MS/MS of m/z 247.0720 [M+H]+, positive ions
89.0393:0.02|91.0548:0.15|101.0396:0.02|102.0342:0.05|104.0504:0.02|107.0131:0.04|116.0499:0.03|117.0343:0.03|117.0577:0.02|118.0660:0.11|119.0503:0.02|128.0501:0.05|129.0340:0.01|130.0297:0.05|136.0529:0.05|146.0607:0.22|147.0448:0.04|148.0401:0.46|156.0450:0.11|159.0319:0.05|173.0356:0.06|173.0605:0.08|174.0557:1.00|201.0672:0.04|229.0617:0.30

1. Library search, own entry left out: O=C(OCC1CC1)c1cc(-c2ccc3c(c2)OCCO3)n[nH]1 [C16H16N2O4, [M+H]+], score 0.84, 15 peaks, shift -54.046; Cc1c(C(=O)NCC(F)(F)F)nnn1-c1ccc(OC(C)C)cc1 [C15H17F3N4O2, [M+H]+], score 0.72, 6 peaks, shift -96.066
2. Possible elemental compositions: C5H16ClN4O3P (-0.5 ppm), C12H10N2O4 (+2.7 ppm), C10H12F2N2OS (+3.6 ppm), C15H9F3 (-3.7 ppm), C7H10F4N2O3 (+8.0 ppm); 25 CHNOPSFCl formulas within 10 ppm
3. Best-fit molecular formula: C12H10N2O4
4. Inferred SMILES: O=C(O)c1cc(-c2ccc3c(c2)OCCO3)[nH]n1
5. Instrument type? Bruker timsTOF Pro 2
6. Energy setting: 40 eV
7. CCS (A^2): 156.8
